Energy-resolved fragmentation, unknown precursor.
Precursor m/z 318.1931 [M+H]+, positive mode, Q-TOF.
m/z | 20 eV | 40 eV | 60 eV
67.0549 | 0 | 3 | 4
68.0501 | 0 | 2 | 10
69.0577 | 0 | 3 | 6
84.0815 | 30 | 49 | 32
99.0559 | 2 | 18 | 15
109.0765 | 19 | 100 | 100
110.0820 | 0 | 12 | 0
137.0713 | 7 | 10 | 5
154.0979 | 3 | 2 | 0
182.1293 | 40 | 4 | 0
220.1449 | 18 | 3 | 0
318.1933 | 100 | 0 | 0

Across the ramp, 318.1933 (C16H24N5O2+) is the base peak at the low end and 109.0765 (C6H9N2+) at the high end.
1. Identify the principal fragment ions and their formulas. 220.1449 C12H18N3O+, 182.1293 C9H16N3O+, 137.0713 C7H9N2O+, 109.0765 C6H9N2+, 99.0559 C4H7N2O+, 84.0815 C5H10N+
2. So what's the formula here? C16H23N5O2
3. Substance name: 2-(3,5-dimethyl-1H-pyrazol-4-yl)-N-[(1S,2R)-2-[(1-methyl-1H-pyrazol-4-yl)oxy]cyclopentyl]acetamide
4. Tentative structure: Cc1[nH]nc(C)c1CC(=O)NC1CCCC1Oc1cnn(C)c1
